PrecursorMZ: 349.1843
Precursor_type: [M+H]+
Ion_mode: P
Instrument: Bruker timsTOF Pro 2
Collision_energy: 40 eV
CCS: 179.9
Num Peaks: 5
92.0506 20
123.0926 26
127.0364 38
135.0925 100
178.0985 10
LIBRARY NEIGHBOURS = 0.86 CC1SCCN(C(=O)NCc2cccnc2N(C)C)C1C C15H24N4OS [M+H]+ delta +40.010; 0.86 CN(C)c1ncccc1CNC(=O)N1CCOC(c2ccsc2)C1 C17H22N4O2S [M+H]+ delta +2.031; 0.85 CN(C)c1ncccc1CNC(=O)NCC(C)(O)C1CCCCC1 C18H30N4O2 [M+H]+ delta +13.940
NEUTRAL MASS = 348.1762
FORMULA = C18H22F2N4O
SMILES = CCN(Cc1c(F)cccc1F)C(=O)NCc1cccnc1N(C)C
NAME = 3-[(2,6-difluorophenyl)methyl]-1-{[2-(dimethylamino)pyridin-3-yl]methyl}-3-ethylurea
